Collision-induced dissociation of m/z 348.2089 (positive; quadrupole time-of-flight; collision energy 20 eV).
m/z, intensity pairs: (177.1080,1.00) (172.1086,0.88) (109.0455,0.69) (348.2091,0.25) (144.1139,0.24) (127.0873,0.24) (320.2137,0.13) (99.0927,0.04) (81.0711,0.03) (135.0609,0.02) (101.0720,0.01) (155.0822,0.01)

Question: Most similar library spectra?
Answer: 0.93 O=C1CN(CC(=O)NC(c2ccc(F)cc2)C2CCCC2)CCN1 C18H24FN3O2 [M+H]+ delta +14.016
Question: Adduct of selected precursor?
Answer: [M+H]+
Question: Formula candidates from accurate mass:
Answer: C19H26FN3O2 (+2.1 ppm), C14H27ClFN7 (+4.5 ppm), C16H27F6N (-9.1 ppm); 29 CHNOPSFCl formulas within 10 ppm
Question: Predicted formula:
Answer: C19H26FN3O2
Question: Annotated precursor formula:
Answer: C19H27FN3O2+
Question: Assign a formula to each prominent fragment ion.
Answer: 177.1080 C12H14F+; 172.1086 C7H14N3O2+; 109.0455 C7H6F+
Question: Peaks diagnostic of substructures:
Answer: 109.0455 = fluorobenzyl
Question: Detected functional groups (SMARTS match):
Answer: amide; lactam; tertiary amine; benzene ring; piperazine; aryl fluoride
Question: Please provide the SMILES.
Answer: C1CCC(C(NC(=O)CN2CCN(C)C(=O)C2)c2ccc(F)cc2)C1
